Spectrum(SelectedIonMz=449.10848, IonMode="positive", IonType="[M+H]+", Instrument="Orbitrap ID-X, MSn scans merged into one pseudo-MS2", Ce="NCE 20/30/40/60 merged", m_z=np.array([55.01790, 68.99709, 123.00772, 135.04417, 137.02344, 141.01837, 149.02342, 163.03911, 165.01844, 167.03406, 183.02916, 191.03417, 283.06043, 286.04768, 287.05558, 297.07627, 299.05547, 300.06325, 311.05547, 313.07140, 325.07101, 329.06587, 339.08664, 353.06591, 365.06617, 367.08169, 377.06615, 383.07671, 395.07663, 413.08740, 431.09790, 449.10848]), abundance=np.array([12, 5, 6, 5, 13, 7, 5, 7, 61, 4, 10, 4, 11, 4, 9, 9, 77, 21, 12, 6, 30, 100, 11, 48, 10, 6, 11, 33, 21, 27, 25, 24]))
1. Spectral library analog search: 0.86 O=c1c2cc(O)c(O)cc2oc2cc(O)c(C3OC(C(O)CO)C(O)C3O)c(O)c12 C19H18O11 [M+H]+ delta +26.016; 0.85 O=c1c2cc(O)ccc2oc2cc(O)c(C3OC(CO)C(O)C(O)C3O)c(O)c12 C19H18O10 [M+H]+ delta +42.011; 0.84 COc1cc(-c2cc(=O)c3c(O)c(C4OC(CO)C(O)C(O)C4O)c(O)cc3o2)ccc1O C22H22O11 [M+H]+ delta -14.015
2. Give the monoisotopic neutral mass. 448.1006
3. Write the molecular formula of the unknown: C21H20O11
4. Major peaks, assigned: 383.07671 C20H15O8+; 353.06591 C19H13O7+; 329.06587 C17H13O7+; 325.07101 C18H13O6+; 299.05547 C16H11O6+
5. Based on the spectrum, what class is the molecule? Flavonoids / Flavonoid glycosides
6. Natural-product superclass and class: Shikimates and Phenylpropanoids / Flavonoids
7. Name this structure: Orientin
8. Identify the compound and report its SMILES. O=c1cc(-c2ccc(O)c(O)c2)oc2c(C3OC(CO)C(O)C(O)C3O)c(O)cc(O)c12
9. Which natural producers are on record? Passiflora incarnata, Vitex polygama, Trollius chinensis, Retama sphaerocarpa and others
